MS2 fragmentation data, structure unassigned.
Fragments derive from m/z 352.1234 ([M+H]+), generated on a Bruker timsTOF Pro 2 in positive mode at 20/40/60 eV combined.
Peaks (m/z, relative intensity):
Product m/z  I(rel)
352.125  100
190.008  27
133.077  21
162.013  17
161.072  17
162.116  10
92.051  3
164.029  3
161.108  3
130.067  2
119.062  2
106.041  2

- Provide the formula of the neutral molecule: C18H17N5OS
- Structure, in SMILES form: CN1CCCN(C(=O)c2cnc(-c3ncccn3)s2)c2ccccc21
